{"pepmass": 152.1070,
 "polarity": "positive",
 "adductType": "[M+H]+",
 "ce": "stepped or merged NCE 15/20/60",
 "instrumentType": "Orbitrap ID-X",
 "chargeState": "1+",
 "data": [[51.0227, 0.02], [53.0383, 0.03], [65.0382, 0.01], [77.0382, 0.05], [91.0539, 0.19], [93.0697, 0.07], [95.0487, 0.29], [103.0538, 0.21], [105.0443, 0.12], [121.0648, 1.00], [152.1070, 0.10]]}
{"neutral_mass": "151.0997", "precursor_ion": "C9H14NO+", "fragments": "121.0648 C8H9O+; 103.0538 C8H7+; 95.0487 C6H7O+", "neutral_losses": "CH5N (methylamine) to 121.0648", "diagnostic_ions": "91.0539 = benzyl/tropylium; 77.0382 = phenyl", "formula": "C9H13NO", "rdbe": "4", "class": "Benzenoids > Benzene and substituted derivatives", "np_class": "Alkaloids / Tyrosine alkaloids / Phenylethylamines", "groups": "phenol, secondary amine, benzene ring", "smiles": "CNCCc1ccc(O)cc1", "name": "N-Methyltyramine"}
